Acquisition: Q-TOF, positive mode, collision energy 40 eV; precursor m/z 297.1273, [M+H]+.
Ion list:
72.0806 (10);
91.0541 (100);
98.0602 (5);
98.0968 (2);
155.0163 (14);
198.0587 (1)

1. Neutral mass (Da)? 296.1195
2. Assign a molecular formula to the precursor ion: C14H21N2O3S+
3. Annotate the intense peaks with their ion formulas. 155.0163 C7H7O2S+, 98.0602 C5H8NO+, 91.0541 C7H7+, 72.0806 C4H10N+
4. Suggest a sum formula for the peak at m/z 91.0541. C7H7+
5. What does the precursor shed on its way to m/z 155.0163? C7H14N2O
6. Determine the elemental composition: C14H20N2O3S
7. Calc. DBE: 6
8. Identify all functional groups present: amide; sulfonamide; benzene ring; pyrrolidine
9. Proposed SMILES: Cc1cccc(S(=O)(=O)NC(C)C(=O)N2CCCC2)c1
